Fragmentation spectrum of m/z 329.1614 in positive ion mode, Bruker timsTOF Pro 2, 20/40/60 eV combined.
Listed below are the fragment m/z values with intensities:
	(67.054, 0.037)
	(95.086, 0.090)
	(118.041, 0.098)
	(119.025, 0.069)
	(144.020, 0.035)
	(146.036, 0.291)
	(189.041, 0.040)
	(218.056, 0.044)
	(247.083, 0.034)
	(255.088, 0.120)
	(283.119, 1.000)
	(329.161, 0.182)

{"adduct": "[M+H]+", "neutral_mass": "328.1535", "formula": "C17H20N4O3", "fragments": "283.119 C15H15N4O2+; 255.088 C13H11N4O2+; 218.056 C10H8N3O3+; 189.041 C8H5N4O2+; 146.036 C7H4N3O+; 118.041 C6H4N3+; 95.086 C7H11+; 67.054 C5H7+", "rdbe": "10", "smiles": "CCOC(=O)c1cnn2c(C(=O)N3CCC4(CCC4)C3)ccnc12", "name": "ethyl 7-{6-azaspiro[3.4]octane-6-carbonyl}pyrazolo[1,5-a]pyrimidine-3-carboxylate"}
